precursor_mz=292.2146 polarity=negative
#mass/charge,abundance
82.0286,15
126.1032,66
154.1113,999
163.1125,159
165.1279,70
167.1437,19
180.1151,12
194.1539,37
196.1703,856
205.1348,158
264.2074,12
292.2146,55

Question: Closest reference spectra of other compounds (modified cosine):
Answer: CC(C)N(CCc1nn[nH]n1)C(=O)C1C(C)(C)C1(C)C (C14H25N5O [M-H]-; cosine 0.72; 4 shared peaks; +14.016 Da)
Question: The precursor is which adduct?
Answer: [M-H]-
Question: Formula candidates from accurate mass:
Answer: C15H27N5O (+1.1 ppm), C12H28FN5O2 (-2.8 ppm), C13H32N3O2P (-4.6 ppm); 5 CHNOPSFCl formulas within 10 ppm
Question: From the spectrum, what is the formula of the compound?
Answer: C15H27N5O
Question: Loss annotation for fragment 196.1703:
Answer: C3H4N4
Question: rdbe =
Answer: 5
Question: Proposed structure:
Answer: CC(C)N(CCc1nn[nH]n1)C(=O)C1CCCCCCC1
Question: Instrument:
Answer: Bruker timsTOF Pro 2
Question: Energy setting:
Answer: 40 eV
Question: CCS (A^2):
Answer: 176.6
